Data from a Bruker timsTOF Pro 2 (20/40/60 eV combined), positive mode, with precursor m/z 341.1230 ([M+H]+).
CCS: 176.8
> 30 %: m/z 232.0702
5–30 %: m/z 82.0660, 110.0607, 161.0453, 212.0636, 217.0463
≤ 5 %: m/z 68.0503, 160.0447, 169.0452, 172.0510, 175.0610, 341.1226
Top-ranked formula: C15H15F3N4O2
Output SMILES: Cc1cc(C(F)(F)F)c2c(=O)n(Cc3c(C)noc3C)n(C)c2n1
